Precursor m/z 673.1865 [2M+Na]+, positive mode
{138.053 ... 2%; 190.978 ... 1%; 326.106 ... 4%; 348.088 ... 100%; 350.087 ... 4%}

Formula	C15H19NO5S
Groups	carboxylic acid, amide, sulfone, benzene ring, pyrrolidine
Smiles	CC(C)S(=O)(=O)c1ccccc1C(=O)N1CCC(C(=O)O)C1
Instrument	Bruker timsTOF Pro 2
Collision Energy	40 eV
Ccs	239.1
